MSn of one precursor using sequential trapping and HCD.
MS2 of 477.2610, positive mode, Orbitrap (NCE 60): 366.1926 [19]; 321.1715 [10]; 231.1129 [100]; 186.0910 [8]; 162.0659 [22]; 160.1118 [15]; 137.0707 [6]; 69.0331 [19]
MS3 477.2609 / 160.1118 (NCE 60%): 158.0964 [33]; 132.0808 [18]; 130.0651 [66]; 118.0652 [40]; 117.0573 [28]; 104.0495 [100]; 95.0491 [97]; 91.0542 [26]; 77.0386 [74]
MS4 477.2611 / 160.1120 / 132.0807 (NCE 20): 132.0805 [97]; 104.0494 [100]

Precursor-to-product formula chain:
C26H33N6O3+, minus C15H19N5O3 gives C11H14N+, minus C2H4 gives C9H10N+
1. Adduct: [M+H]+
2. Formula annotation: C26H32N6O3
3. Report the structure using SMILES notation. NC(=O)C1CCCN(c2ccc(C(=O)Nc3ccc(N4CCN(C(=O)C5CC5)CC4)nc3)cc2)C1
